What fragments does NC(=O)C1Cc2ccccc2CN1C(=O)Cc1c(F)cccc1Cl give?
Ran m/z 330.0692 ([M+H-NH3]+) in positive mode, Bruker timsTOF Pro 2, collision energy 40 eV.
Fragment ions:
132.081	999	C9H10N+
143.006	296	C7H5ClF+
130.066	288	C9H8N+
117.057	37	C8H7N+
115.055	36	C9H7+
105.070	24	C8H9+
